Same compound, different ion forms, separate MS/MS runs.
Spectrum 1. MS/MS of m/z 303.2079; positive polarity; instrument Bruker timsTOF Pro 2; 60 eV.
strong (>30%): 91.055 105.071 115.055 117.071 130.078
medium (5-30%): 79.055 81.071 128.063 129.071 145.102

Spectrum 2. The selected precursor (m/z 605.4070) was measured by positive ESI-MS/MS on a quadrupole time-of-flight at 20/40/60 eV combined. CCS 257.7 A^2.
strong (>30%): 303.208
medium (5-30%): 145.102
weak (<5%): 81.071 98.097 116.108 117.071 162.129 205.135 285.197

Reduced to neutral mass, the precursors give 302.2006 from 303.2079 as [M+H]+; 302.1999 from 605.4070 as [2M+H]+.
- Identify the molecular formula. C18H26N2O2
- Assign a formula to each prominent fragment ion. from the [2M+H]+ precursor, 303.208 C18H27N2O2+, 205.135 C12H17N2O+, 145.102 C11H13+
- Identify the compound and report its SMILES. O=C(NCCC1Cc2ccccc2C1)NC1CCC(O)CC1
